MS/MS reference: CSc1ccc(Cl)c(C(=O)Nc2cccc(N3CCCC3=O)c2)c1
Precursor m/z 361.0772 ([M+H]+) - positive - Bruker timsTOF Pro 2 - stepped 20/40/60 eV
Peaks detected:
104.050 (I=5) [C7H6N+]
113.016 (I=4)
117.058 (I=5) [C8H7N+]
121.012 (I=34) [C7H5S+]
122.019 (I=29) [C7H6S+]
132.045 (I=5) [C8H6NO+]
156.988 (I=28) [C7H6ClS+]
160.077 (I=18) [C10H10NO+]
178.087 (I=4)
184.983 (I=83) [C8H6ClOS+]
203.082 (I=7) [C11H11N2O2+]
343.067 (I=24) [C18H16ClN2OS+]
361.078 (I=100) [C18H18ClN2O2S+]
Collision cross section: 186.6
